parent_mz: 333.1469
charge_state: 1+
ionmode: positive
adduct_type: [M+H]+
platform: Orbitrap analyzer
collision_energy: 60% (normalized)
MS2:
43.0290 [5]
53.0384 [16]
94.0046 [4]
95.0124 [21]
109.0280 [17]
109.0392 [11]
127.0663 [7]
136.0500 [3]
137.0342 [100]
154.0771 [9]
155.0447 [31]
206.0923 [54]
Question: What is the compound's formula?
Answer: C15H17FN6O2
Question: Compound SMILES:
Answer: Cc1ncnc(N2CCN(C(=O)c3ccc(=O)n(C)n3)CC2)c1F
